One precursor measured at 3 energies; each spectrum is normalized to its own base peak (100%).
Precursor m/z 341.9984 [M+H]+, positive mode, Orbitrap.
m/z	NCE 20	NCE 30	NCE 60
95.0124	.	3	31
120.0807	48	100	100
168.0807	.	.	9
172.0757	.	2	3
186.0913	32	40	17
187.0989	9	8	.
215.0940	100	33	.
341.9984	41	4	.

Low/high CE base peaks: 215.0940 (C13H13NO2+) / 120.0807 (C8H10N+).
formula	C13H12INO2
smiles	Cc1cc(NC(=O)c2ccco2)c(C)cc1I
name	N-(4-iodo-2,5-dimethylphenyl)-2-furamide
